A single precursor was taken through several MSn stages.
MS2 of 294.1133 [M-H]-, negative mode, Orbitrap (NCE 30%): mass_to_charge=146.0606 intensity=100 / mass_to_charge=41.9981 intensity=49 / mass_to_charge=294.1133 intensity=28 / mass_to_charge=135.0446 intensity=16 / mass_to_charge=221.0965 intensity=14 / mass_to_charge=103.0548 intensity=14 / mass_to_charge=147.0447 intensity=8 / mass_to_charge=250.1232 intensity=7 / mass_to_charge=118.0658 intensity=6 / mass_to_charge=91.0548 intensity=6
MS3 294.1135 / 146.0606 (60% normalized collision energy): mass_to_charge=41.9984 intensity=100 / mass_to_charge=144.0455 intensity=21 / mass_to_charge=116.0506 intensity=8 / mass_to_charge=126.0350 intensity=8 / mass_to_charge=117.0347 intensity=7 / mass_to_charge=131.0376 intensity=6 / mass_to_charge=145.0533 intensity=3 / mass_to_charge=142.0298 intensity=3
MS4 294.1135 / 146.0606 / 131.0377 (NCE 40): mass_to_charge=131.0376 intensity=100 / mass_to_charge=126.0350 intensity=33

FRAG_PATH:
C18H16NO3-, minus C9H8O2 gives C9H8NO-, minus CH3 gives C8H5NO-
Anyone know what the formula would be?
C18H17NO3
What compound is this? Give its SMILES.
O=C(O)c1ccc(CCNC(=O)C2Cc3ccccc32)cc1
